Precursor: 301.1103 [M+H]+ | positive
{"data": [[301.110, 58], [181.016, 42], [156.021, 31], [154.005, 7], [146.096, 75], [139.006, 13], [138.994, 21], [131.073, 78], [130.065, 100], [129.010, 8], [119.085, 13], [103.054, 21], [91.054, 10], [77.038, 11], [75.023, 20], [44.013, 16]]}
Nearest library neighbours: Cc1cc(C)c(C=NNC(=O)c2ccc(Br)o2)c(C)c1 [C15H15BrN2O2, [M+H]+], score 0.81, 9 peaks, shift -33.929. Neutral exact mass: 300.1029. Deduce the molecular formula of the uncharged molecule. C17H17ClN2O. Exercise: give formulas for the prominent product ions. 181.016 C8H6ClN2O+; 156.021 C7H7ClNO+; 146.096 C10H12N+; 131.073 C9H9N+; 130.065 C9H8N+. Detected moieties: amide, benzene ring, aryl chloride. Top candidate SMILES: Cc1cc(C)c(C=NNC(=O)c2cccc(Cl)c2)c(C)c1. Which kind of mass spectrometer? Orbitrap ID-X, MSn scans merged into one pseudo-MS2. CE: merged NCE 20/30/40/60.
